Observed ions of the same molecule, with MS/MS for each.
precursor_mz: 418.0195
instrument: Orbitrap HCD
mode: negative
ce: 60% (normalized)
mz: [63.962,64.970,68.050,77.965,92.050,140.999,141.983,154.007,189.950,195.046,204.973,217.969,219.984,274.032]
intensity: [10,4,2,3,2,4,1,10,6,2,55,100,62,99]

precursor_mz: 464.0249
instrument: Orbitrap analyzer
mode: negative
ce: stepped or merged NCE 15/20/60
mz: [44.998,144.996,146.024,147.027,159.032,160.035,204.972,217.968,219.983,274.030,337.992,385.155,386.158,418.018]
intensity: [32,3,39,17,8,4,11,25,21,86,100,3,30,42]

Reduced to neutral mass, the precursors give 419.0268 from 418.0195 as [M-H]-; 419.0267 from 464.0249 as [M+HCOO]-.
Question: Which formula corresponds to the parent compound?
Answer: C16H18ClNO6S2
Question: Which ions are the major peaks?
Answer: from the [M-H]- precursor, 274.032 C11H13ClNO3S-, 219.984 C7H7ClNO3S-, 217.969 C7H5ClNO3S-, 204.973 C7H6ClO3S-, 63.962 O2S-
Question: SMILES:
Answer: COc1ccc(S(=O)(=O)N2CCC(S(=O)(=O)Cc3ccco3)C2)cc1Cl
